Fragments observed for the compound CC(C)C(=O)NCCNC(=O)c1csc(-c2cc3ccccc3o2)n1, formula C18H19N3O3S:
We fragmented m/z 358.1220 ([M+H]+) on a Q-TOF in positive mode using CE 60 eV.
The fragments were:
**major** 156.045	199.033 [C11H7N2S+]	227.028 [C12H7N2OS+]
**moderate** 114.092 [C6H12NO+]	144.045	149.007	198.025 [C11H6N2S+]	228.012 [C12H6NO2S+]
Collision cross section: 191.4
